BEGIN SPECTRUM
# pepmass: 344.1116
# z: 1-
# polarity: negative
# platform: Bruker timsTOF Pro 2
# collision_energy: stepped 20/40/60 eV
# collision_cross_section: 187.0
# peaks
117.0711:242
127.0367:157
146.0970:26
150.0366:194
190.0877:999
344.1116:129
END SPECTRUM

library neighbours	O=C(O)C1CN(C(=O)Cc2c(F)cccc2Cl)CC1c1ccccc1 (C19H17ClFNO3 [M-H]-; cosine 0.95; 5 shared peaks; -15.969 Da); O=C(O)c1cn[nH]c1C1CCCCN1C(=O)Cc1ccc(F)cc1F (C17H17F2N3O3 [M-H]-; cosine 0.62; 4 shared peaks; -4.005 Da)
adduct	[M-H]-
formula	C19H17F2NO3
smiles	O=C(O)C1CN(C(=O)Cc2c(F)cccc2F)CC1c1ccccc1
name	rac-(3R,4R)-1-[2-(2,6-difluorophenyl)acetyl]-4-phenylpyrrolidine-3-carboxylic acid
